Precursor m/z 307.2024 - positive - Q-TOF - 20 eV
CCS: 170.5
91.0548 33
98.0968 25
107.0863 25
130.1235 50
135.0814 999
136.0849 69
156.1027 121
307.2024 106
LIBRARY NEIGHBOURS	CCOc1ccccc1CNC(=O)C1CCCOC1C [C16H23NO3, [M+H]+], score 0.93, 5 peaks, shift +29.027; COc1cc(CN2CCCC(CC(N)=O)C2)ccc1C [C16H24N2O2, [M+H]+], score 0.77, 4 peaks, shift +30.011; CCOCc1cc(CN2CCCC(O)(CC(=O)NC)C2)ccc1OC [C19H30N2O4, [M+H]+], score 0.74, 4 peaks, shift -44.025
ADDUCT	[M+H]+
CANDIDATE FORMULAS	C17H26N2O3 (+2.6 ppm), C11H27N6O2P (+5.9 ppm), C12H24F2N6O (-9.3 ppm); 14 CHNOPSFCl formulas within 10 ppm
FORMULA	C17H26N2O3
PRECURSOR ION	C17H27N2O3+
DIAGNOSTIC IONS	91.0548 = benzyl/tropylium
SMILES	CCOc1ccccc1CNC(=O)N1CCCC(OC)CC1
